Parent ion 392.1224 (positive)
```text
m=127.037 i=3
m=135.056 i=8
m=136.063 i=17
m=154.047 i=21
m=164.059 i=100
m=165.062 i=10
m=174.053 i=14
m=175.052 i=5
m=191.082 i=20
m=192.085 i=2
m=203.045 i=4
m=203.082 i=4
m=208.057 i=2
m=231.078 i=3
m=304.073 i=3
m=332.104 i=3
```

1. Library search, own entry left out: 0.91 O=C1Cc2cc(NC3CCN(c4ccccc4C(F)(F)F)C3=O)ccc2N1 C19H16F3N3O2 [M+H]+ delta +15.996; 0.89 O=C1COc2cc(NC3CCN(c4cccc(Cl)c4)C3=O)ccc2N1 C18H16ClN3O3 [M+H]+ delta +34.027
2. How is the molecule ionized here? [M+H]+
3. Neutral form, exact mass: 391.1144
4. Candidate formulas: C19H16F3N3O3 (+1.9 ppm), C15H15F2N9S (+3.1 ppm), C18H18FN3O6 (-7.3 ppm); 144 CHNOPSFCl formulas within 10 ppm
5. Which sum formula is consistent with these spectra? C19H16F3N3O3
6. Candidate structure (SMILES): O=C1COc2cc(NC3CCN(c4ccccc4C(F)(F)F)C3=O)ccc2N1
7. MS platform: Bruker timsTOF Pro 2
8. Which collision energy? 40 eV
9. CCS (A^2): 190.0
